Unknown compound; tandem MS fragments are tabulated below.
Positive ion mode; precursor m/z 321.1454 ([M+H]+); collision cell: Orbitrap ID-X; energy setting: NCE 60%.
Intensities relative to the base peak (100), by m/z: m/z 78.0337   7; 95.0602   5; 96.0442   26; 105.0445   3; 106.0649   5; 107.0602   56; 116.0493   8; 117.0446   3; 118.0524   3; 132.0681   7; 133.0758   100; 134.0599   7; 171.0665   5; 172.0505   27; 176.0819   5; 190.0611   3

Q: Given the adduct [M+H]+, what is the neutral mass? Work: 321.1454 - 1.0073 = 320.1381 Da.
24 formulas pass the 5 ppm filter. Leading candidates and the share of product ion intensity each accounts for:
C9H20N8O3S +0.7 ppm, 81%
C17H16N6O -1.4 ppm, 99%
C16H20N2O5 +2.8 ppm, 85%
C14H17FN6O2 -4.9 ppm, 100%
Tie-break: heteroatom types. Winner C17H16N6O (-1.4 ppm, RDBE 13); runner-up C14H17FN6O2 needs more element kinds.
Given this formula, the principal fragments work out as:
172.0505 C9H6N3O+, loss of C8H11N3
133.0758 C8H9N2+, loss of C9H8N4O
132.0681 C8H8N2+, loss of C9H9N4O
116.0493 C8H6N+, loss of C9H11N5O
107.0602 C6H7N2+, loss of C11H10N4O
95.0602 C5H7N2+, loss of C12H10N4O
78.0337 C5H4N+, loss of C12H13N5O
Cleavage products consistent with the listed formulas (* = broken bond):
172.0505 *C(=O)c1cnn(-c2ccccc2)n1
133.0758 *C1CN(c2ccccn2)C1
132.0681 *C1CN(c2ccccn2)C1
95.0602 *N(*)c1ccccn1
This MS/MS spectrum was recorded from O=C(NC1CN(c2ccccn2)C1)c1cnn(-c2ccccc2)n1, which has the formula C17H16N6O.
